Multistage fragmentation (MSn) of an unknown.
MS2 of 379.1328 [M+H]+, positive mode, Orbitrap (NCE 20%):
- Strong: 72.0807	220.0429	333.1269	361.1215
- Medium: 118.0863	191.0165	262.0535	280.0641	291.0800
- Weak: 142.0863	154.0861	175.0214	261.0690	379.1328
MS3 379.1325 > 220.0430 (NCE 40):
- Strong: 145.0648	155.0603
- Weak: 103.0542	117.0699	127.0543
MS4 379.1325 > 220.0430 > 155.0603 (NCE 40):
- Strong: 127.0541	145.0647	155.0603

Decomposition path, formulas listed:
C18H23N2O5S+ -(C7H13NO3)-> C11H10NO2S+
{"formula": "C18H22N2O5S", "smiles": "CC(C)(CNC(=O)CCNS(=O)(=O)c1ccc2ccccc2c1)C(=O)O"}
